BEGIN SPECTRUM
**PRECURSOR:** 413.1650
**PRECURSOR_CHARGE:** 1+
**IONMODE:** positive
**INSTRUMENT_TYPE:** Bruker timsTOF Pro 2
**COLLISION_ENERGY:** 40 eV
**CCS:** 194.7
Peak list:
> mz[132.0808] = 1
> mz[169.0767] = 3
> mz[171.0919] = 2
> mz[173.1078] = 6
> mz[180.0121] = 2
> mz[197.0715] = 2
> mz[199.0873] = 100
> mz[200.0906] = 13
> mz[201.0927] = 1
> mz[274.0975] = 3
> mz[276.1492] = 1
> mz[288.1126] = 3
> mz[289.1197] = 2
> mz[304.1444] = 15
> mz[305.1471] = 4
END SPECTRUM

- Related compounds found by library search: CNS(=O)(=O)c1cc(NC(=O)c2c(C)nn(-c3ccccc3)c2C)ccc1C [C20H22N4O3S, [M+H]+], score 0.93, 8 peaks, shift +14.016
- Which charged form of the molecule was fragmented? [M+H]+
- Neutral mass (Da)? 412.1569
- Composition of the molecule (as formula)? C21H24N4O3S
- Propose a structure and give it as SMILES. Cc1cccc(-n2ncc(C(=O)Nc3cc(S(=O)(=O)N(C)C)ccc3C)c2C)c1
